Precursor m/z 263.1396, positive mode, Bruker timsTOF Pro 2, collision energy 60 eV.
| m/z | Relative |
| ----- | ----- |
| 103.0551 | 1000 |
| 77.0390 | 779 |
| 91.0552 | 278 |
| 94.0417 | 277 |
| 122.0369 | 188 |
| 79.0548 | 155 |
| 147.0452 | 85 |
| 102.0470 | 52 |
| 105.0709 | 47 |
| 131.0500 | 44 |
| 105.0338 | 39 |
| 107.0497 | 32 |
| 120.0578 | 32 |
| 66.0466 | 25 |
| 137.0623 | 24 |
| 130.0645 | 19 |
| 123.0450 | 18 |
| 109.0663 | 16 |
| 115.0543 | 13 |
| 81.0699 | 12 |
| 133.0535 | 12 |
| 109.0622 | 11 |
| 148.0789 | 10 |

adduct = [M+H]+
neutral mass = 262.1317
precursor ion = C14H19N2O3+
fragments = 147.0452 C9H7O2+; 122.0369 C7H6O2+; 103.0551 C8H7+; 102.0470 C8H6+; 94.0417 C6H6O+; 91.0552 C7H7+; 79.0548 C6H7+; 77.0390 C6H5+
diagnostic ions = 91.0552 = benzyl/tropylium; 77.0390 = phenyl
formula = C14H18N2O3
rdbe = 7
groups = methoxy; urea; benzene ring
smiles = c1ccc2c(c1OC)OCC(NC(=O)NCC=C)C2
